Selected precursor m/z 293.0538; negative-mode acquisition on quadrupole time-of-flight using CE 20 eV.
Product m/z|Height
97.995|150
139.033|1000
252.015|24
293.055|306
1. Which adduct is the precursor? [M-H]-
2. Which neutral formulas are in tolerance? C12H14N4OS2 (+0.6 ppm), C10H15ClN2O6 (-2.7 ppm), C11H10F4N2O3 (-5.7 ppm), C14H12F2N2OS (-9.4 ppm); 59 CHNOPSFCl formulas within 10 ppm
3. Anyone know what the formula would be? C12H14N4OS2
4. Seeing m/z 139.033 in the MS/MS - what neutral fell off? C6H6N2OS
5. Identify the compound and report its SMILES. c1(SCc2csc(NC(C)=O)n2)nccn1C1CC1
6. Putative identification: N-(4-{[(1-cyclopropyl-1H-imidazol-2-yl)sulfanyl]methyl}-1,3-thiazol-2-yl)acetamide
